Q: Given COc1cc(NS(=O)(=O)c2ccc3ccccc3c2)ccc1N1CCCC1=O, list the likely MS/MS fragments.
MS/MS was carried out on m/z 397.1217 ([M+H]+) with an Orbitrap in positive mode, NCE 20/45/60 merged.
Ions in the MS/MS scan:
peak | peak_mz | int | Annotation
1 | 69.0332 | 26 | C4H5O+
2 | 109.0757 | 2 | C6H9N2+
3 | 135.0550 | 3 | C7H7N2O+
4 | 137.0707 | 31 | C7H9N2O+
5 | 150.0785 | 4 | C8H10N2O+
6 | 162.0912 | 7 | C10H12NO+
7 | 163.0864 | 23 | C9H11N2O+
8 | 173.0709 | 3 | C10H9N2O+
9 | 177.1021 | 4 | C10H13N2O+
10 | 178.1100 | 8 | C10H14N2O+
11 | 205.0970 | 67 | C11H13N2O2+
12 | 206.1048 | 9 | C11H14N2O2+
13 | 397.1213 | 100 | C21H21N2O4S+
